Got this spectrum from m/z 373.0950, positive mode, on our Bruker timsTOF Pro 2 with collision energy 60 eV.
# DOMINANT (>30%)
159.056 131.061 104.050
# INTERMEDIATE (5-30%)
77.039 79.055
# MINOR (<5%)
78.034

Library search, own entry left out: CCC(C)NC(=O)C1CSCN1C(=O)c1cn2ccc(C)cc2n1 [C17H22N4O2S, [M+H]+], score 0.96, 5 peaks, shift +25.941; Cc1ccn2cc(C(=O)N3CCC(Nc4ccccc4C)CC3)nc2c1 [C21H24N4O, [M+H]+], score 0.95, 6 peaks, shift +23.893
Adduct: [M+H]+
Which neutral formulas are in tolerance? C15H15F3N4O2S (+2.5 ppm), C13H21FO9S (-3.5 ppm), C12H21F5O3S2 (+6.7 ppm), C11H19Cl2F5N4 (-8.0 ppm); 155 CHNOPSFCl formulas within 10 ppm
Assigned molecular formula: C15H15F3N4O2S
What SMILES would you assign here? Cc1ccn2cc(C(=O)N3CSCC3C(=O)NCC(F)(F)F)nc2c1
